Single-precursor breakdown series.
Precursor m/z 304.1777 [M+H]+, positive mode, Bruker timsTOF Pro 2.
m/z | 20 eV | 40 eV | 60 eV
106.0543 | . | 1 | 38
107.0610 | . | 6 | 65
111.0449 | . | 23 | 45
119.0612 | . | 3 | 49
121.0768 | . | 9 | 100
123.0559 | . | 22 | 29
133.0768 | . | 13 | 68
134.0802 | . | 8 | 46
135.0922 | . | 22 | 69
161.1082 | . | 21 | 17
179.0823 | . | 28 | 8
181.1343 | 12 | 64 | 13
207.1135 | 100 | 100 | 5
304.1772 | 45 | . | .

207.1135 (C11H15N2O2+) is most intense at low collision energy but is overtaken by 121.0768 (C7H9N2+) at high collision energy.
FRAGMENTS: 207.1135 C11H15N2O2+; 181.1343 C10H17N2O+; 179.0823 C9H11N2O2+; 161.1082 C10H13N2+; 135.0922 C8H11N2+; 133.0768 C8H9N2+; 123.0559 C6H7N2O+; 121.0768 C7H9N2+
FORMULA: C15H21N5O2
SMILES: CCn1ccnc1C1OCCCC1C(=O)Nc1ccn(C)n1
